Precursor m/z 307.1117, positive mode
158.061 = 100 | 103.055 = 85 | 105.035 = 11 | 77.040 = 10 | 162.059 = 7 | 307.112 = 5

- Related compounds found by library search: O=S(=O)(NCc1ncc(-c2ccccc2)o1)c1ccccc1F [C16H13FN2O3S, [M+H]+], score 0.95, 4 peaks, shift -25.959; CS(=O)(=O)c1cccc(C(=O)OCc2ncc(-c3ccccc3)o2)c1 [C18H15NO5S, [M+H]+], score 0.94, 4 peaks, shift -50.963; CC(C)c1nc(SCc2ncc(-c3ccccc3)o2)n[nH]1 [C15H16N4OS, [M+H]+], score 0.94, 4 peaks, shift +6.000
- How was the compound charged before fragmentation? [M+H]+
- What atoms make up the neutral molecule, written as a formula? C15H18N2O3S
- Elemental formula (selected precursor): C15H19N2O3S+
- Which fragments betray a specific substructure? 77.040 = phenyl
- So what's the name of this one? 3-{methyl[(5-phenyl-1,3-oxazol-2-yl)methyl]amino}-1lambda6-thiolane-1,1-dione
- What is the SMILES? O=S1(=O)CCC(N(C)Cc2ncc(-c3ccccc3)o2)C1
- Instrument: Bruker timsTOF Pro 2
- Energy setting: 20/40/60 eV combined
- Collision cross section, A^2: 171.1
